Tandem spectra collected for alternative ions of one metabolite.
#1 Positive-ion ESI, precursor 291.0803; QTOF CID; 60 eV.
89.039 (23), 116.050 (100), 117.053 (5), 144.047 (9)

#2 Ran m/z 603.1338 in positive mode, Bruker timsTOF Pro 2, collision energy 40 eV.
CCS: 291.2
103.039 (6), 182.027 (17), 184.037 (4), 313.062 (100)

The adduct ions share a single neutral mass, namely 290.0730 from 291.0803 as [M+H]+, 290.0723 from 603.1338 as [2M+Na]+.
FORMULA	C14H14N2O3S
FRAGMENTS	from the [2M+Na]+ precursor, 313.062 C14H14N2NaO3S+
SMILES	C1CC(NC(=O)c2cccc3[nH]ccc23)(C(=O)O)CS1
